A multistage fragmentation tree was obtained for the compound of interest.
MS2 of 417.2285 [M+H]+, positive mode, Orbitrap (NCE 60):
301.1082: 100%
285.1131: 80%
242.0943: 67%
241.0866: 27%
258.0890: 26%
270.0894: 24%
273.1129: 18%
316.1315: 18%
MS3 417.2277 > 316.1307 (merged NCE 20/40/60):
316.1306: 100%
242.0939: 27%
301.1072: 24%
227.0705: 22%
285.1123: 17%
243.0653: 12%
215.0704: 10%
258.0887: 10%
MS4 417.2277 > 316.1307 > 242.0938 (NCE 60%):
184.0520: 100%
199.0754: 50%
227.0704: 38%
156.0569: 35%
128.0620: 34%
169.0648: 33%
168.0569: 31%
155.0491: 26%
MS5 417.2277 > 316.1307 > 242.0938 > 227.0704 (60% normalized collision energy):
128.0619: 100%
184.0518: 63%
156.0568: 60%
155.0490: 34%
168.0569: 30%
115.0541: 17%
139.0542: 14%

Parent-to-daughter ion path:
C24H33O6+ -(C6H13O)-> C18H20O5+
Question: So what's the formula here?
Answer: C24H32O6
Question: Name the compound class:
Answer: Tannins / Hydrolyzable tannins
Question: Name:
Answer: schisandrin A
Question: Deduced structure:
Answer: COc1cc2c(c(OC)c1OC)-c1c(cc(OC)c(OC)c1OC)CC(C)C(C)C2
Question: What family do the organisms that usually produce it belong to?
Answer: Schisandraceae
